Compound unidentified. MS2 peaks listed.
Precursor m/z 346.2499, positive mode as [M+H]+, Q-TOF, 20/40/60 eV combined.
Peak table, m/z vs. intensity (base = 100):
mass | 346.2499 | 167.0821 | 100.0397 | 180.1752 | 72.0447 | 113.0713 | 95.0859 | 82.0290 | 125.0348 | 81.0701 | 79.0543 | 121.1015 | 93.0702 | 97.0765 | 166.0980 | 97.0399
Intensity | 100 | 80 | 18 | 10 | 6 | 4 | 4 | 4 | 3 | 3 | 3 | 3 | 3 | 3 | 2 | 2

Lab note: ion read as [M+H]+, so M = 346.2499 - 1.0073 = 345.2426 Da.
How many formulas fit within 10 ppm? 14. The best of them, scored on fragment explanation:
C17H32FN3O3 -0.4 ppm, 42%
C20H31N3O2 +2.9 ppm, 100%
C17H35N3O2S -6.9 ppm, 42%
Since C20H31N3O2 explains more fragment intensity than any rival, it was chosen (+2.9 ppm, RDBE 7).
How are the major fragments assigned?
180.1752 C12H22N+, loss of C8H10N2O2
167.0821 C8H11N2O2+, loss of C12H21N
125.0348 C5H5N2O2+, loss of C15H27N
113.0713 C5H9N2O+, loss of C15H23NO
95.0859 C7H11+, loss of C13H21N3O2
82.0290 C4H4NO+, loss of C16H28N2O
72.0447 C3H6NO+, loss of C17H26N2O
Our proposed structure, CC(C)c1nnc(CCC(=O)N2CCCC2CC2CC3CCC2C3)o1, matches the formula C20H31N3O2.
